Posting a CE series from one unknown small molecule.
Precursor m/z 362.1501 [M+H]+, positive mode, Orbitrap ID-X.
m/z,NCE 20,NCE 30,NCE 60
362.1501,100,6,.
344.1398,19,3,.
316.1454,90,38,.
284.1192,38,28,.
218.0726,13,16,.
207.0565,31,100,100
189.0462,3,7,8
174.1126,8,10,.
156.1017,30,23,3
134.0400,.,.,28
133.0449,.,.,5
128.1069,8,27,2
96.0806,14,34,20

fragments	344.1398 C18H19FN3O3+; 316.1454 C17H19FN3O2+; 284.1192 C16H15FN3O+; 218.0726 C11H9FN3O+; 156.1017 C8H14NO2+; 128.1069 C7H14NO+; 96.0806 C6H10N+
formula	C18H20FN3O4
smiles	COCC1(C(=O)O)CCN(C(=O)c2cc(-c3ccc(F)cc3)n[nH]2)CC1
